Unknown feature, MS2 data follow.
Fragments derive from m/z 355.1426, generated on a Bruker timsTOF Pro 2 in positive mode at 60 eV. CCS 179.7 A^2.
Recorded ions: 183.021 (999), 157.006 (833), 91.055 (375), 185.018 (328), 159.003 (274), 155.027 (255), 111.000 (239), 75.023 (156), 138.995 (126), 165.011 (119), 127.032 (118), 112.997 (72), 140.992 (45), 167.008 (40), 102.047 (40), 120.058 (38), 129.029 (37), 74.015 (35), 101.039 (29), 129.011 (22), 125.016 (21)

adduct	[M+H]+
formula	C17H23ClN2O4
smiles	CNC(=O)CC1(O)CCCN(Cc2cc3c(cc2Cl)OCCO3)C1
